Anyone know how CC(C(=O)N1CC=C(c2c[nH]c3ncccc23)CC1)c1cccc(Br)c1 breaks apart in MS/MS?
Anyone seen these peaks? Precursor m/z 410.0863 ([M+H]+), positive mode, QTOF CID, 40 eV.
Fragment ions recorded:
- 127.054: 29
- 131.060: 30
- 145.077: 225 [C9H9N2+]
- 156.070: 52 [C10H8N2+]
- 157.077: 66 [C10H9N2+]
- 171.092: 1000 [C11H11N2+]
- 182.981: 191 [C8H8Br+]
- 183.092: 235 [C12H11N2+]
- 198.104: 89 [C12H12N3+]
- 199.110: 179
- 410.087: 743 [C21H21BrN3O+]
